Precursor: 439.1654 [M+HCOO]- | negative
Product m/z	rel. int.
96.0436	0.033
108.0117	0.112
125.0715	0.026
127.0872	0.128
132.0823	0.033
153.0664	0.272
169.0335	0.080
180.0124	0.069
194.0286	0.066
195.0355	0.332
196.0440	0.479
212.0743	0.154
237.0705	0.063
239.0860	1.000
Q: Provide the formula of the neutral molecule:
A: C18H26N4O4S
Q: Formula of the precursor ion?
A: C19H27N4O6S-
Q: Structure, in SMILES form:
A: CN(C)S(=O)(=O)c1cccc2c1CCN(C(=O)NCC1(C)CCC(=O)N1)C2
Q: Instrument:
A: Bruker timsTOF Pro 2
Q: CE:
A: 40 eV
Q: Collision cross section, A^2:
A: 195.4
